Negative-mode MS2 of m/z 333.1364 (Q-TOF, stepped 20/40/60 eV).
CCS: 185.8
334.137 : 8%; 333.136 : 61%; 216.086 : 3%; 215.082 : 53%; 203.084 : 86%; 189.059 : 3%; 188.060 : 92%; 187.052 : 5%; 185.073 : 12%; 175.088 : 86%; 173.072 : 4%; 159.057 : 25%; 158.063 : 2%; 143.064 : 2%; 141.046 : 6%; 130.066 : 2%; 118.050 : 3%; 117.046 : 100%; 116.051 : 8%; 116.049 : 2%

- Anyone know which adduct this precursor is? [M-H]-
- What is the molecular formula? C19H18N4O2
- Which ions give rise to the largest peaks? 215.082 C12H11N2O2-, 203.084 C11H11N2O2-, 188.060 C10H8N2O2-, 175.088 C10H11N2O-, 117.046 C7H5N2-
- Substructures: amide; lactam; aniline nitrogen; nitrile; benzene ring
- Propose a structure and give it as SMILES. c1cc(C#N)ccc1N1CCC(Nc2cc(C(N)=O)ccc2C)C1=O
